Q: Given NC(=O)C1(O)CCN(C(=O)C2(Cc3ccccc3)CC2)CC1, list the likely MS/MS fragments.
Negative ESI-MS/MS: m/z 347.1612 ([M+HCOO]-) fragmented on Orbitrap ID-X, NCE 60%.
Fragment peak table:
44.9977|100.0; 41.9981|23.6 <CNO->; 174.0918|10.5 <C11H12NO->; 69.0340|2.7 <C4H5O->
